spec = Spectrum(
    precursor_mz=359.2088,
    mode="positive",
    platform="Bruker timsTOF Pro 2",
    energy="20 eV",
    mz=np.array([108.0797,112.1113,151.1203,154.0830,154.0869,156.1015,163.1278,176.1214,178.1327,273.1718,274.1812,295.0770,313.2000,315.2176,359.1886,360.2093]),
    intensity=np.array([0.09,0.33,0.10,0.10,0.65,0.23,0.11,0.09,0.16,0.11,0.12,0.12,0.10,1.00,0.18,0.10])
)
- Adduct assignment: [M+H]+
- Anyone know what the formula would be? C19H26N4O3
- Please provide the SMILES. CC(C)c1ncc2c(n1)CCN(C(=O)C1CCC(C(=O)O)N1C1CC1)C2
- What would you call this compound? 1-cyclopropyl-5-[2-(propan-2-yl)-5H,6H,7H,8H-pyrido[4,3-d]pyrimidine-6-carbonyl]pyrrolidine-2-carboxylic acid
